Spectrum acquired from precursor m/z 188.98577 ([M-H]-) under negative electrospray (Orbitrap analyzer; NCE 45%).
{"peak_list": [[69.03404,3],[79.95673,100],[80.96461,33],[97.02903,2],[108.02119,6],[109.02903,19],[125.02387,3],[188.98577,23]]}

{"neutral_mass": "189.9936", "formula": "C6H6O5S", "smiles": "c1(S(=O)(=O)O)cc(O)ccc1O", "name": "2,5-Dihydroxybenzenesulfonic Acid"}
